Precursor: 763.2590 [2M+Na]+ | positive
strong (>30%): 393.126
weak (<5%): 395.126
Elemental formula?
C20H22N2O3S
Instrument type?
Bruker timsTOF Pro 2
Which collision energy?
20 eV
Collision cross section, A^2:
260.6
